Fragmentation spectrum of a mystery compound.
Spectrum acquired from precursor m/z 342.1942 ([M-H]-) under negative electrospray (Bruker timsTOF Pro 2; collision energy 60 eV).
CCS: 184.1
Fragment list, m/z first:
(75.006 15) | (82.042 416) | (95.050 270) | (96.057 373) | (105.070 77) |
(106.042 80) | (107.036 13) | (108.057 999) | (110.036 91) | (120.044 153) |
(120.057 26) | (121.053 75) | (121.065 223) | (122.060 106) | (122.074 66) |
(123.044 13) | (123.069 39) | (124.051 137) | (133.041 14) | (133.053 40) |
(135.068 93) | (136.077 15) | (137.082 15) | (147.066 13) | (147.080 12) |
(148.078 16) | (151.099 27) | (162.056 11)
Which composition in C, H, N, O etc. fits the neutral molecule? C18H25N5O2
SMILES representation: C(=O)(CN1CCOC(c2nc(C)n[nH]2)C1)NCCc1ccccc1C
